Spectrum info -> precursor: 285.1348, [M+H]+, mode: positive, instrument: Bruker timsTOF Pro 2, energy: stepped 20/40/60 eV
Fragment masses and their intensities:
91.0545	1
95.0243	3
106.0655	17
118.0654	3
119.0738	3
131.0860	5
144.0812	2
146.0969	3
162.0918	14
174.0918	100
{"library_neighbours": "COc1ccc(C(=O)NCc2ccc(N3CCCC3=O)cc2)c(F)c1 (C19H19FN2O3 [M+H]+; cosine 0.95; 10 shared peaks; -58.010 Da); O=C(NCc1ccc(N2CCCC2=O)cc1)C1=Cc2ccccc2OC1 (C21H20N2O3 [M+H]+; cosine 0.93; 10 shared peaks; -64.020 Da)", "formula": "C15H16N4O2", "precursor_ion": "C15H17N4O2+", "fragments": "174.0918 C11H12NO+; 162.0918 C10H12NO+; 131.0860 C10H11+; 119.0738 C8H9N+; 106.0655 C7H8N+", "smiles": "O=C(NCc1ccc(N2CCCC2=O)cc1)c1cc[nH]n1", "name": "N-{[4-(2-oxopyrrolidin-1-yl)phenyl]methyl}-1H-pyrazole-3-carboxamide"}
